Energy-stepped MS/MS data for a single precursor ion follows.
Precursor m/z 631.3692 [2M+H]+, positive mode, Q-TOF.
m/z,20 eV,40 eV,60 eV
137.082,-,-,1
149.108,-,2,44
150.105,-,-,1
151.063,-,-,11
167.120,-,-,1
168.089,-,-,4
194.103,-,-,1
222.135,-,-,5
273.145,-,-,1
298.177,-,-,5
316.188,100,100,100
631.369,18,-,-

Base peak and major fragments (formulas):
316.188 C15H22N7O+; 151.063 C6H7N4O+; 149.108 C9H13N2+
Identify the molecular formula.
C15H21N7O
Proposed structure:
C(=O)(c1nc2n(n1)CCCN2)N1Cc2cn[nH]c2CC(C)(C)C1
